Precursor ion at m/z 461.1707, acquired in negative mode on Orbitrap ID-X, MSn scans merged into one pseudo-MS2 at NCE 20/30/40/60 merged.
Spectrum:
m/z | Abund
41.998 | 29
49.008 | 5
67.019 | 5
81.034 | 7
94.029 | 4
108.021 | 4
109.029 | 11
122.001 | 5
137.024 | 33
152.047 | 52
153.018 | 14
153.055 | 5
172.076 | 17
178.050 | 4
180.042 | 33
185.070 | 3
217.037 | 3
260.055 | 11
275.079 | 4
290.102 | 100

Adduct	[M-H]-
Fragments	290.102 C15H16NO5-, 180.042 C9H8O4-, 152.047 C8H8O3-
Diagnostic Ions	41.998 = cyanate
Formula	C26H26N2O6
Groups	amide, methoxy, benzene ring, pyridine, furan
Smiles	COc1cc(C(=O)N(Cc2ccco2)Cc2cc3ccc(C)cc3[nH]c2=O)cc(OC)c1OC
Name	N-(2-furylmethyl)-N-[(2-hydroxy-7-methyl-3-quinolinyl)methyl]-3,4,5-trimethoxybenzamide
